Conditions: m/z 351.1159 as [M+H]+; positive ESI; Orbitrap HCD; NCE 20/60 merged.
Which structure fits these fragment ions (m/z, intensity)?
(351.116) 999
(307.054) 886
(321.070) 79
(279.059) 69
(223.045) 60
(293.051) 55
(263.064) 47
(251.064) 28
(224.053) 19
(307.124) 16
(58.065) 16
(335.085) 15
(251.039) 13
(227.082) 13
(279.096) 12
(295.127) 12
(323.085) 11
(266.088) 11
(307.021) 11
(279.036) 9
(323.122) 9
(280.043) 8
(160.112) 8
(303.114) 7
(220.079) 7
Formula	C20H18N2O2S
Name	Coumarin 6
Smiles	CCN(CC)c1ccc2cc(-c3nc4ccccc4s3)c(=O)oc2c1
Main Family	Apiaceae
